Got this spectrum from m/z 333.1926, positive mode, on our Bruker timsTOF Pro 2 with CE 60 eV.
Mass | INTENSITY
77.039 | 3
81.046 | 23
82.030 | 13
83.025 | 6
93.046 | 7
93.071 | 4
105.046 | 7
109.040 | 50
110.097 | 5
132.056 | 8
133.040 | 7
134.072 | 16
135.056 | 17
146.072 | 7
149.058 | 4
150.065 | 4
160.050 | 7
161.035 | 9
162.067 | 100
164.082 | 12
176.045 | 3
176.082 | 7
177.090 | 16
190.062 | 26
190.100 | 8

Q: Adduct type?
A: [M+H]+
Q: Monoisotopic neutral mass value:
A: 332.1848
Q: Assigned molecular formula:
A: C17H24N4O3
Q: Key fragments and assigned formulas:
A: 190.062 C9H8N3O2+; 164.082 C8H10N3O+; 162.067 C8H8N3O+; 161.035 C8H5N2O2+; 160.050 C8H6N3O+; 134.072 C7H8N3+; 132.056 C7H6N3+; 82.030 C4H4NO+
Q: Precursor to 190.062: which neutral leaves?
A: C8H17NO
Q: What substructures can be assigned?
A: amide, methoxy, imidazole
Q: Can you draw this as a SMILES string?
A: O=C(c1c(C)nc2ccc(OC)nn12)N1CCCC(COC)CC1
